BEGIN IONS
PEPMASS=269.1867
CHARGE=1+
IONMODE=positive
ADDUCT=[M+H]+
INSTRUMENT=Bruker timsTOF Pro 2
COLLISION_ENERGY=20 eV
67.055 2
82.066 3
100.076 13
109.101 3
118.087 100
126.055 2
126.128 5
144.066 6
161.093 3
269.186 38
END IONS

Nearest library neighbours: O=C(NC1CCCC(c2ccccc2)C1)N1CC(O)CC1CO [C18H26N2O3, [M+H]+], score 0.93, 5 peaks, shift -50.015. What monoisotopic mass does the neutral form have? 268.1787. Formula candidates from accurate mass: C7H24N8OS (+0.2 ppm), C11H25FN2O4 (-1.5 ppm), C14H24N2O3 (+2.7 ppm), C8H25N6O2P (+6.6 ppm), C14H27ClF2 (+9.3 ppm); 10 CHNOPSFCl formulas within 10 ppm. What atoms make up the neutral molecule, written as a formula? C14H24N2O3. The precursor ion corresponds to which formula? C14H25N2O3+. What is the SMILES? O=C(NC(C1CCC1)C1CC1)N1CC(O)CC1CO.
